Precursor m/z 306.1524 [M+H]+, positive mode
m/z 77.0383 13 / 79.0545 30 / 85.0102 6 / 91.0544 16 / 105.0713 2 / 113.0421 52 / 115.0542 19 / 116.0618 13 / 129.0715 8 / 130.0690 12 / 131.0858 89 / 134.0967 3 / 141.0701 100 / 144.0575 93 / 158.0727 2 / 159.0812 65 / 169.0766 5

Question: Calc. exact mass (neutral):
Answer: 305.1449
Question: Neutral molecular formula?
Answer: C17H23NO2S
Question: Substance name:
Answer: N-[(4-hydroxythian-4-yl)methyl]-2-(2-methylphenyl)cyclopropane-1-carboxamide
Question: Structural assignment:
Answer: Cc1ccccc1C1CC1C(=O)NCC1(O)CCSCC1
Question: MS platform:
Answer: Bruker timsTOF Pro 2
Question: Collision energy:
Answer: 40 eV
Question: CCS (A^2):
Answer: 176.9
